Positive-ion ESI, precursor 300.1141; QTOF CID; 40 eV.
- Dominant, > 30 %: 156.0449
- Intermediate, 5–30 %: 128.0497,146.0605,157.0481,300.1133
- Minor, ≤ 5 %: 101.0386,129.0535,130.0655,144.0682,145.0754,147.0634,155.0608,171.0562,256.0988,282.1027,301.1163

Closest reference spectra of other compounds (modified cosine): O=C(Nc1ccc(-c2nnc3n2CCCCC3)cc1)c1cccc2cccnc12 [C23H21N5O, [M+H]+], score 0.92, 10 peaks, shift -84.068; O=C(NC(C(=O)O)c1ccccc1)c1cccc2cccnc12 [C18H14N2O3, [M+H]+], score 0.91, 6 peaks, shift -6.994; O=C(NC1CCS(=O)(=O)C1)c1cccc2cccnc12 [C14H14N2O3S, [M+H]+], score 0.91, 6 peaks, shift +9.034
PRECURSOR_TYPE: [M+H]+
Possible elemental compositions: C13H18ClF4N (+1.4 ppm), C17H18NO2P (-2.3 ppm), C19H13N3O (+3.2 ppm), C10H19ClFN3O4 (+6.7 ppm), C10H16F3N3O4 (-8.2 ppm); 34 CHNOPSFCl formulas within 10 ppm
Formula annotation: C19H13N3O
Give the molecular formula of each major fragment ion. 282.1027 C19H12N3+; 156.0449 C10H6NO+; 155.0608 C10H7N2+; 130.0655 C9H8N+; 128.0497 C9H6N+
Annotated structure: O=C(Nc1cccc2ncccc12)c1cccc2cccnc12
What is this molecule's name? N-(quinolin-5-yl)quinoline-8-carboxamide
